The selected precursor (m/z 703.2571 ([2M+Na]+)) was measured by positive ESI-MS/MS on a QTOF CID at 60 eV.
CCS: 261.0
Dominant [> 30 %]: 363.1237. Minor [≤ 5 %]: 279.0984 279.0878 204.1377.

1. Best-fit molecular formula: C18H17FN4O2
2. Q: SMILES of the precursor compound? Cc1nc(CNC(=O)NC(c2ccccc2)c2cccc(F)c2)no1
